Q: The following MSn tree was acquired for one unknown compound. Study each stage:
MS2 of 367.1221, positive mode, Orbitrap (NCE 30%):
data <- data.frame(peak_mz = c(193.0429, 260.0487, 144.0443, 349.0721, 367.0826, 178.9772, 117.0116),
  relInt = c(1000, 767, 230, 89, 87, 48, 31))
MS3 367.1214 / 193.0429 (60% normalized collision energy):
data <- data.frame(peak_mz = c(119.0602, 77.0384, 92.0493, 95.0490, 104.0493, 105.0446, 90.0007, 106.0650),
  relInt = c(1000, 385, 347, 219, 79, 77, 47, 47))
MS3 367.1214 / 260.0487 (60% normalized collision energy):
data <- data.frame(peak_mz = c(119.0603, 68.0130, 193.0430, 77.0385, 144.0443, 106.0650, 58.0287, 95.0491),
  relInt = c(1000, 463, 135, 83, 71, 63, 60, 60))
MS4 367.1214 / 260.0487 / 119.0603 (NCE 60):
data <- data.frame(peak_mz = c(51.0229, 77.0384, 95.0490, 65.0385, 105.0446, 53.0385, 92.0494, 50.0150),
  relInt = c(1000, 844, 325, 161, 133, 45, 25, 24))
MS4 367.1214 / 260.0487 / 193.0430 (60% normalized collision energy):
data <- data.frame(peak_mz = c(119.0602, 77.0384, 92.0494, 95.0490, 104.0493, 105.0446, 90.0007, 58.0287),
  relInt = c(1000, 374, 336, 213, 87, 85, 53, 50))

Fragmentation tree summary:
C19H19N4O2S+, minus C7H9N gives C12H10N3O2S+
ADDUCT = [M+H]+
FORMULA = C19H18N4O2S
NAME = 2-[(6-amino-4-oxo-1-phenyl-1,4-dihydro-2-pyrimidinyl)thio]-N-(4-methylphenyl)acetamide
SMILES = Cc1ccc(NC(=O)CSc2nc(=O)cc(N)n2-c2ccccc2)cc1
